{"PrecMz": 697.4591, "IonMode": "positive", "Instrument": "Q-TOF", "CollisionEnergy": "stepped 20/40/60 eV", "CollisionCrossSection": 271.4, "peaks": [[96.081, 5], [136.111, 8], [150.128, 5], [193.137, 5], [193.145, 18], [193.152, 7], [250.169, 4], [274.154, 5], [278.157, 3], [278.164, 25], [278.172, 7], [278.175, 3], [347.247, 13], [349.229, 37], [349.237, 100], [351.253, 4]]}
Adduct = [2M+H]+
Formula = C17H28N6O2
Smiles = CCn1cnnc1C1CCN(CC(=O)NCC(=O)N2CCCC2)CC1
